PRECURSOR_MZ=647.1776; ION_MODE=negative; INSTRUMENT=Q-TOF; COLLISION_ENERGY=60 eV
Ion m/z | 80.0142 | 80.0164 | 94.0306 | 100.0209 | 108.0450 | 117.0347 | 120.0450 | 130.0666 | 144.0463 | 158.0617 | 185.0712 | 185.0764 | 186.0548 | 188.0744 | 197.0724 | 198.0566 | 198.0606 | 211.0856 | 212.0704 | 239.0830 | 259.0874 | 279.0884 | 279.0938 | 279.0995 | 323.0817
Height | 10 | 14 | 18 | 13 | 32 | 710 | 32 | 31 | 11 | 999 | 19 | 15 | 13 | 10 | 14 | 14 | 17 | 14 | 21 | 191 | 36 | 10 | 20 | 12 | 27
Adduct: [2M-H]-
Formula: C15H14F2N2O4
Rdbe: 9
Smiles: Cc1nc(-c2ccccc2)oc1C(=O)NC(CC(F)F)C(=O)O
Name: 4,4-difluoro-2-[(4-methyl-2-phenyl-1,3-oxazol-5-yl)formamido]butanoic acid
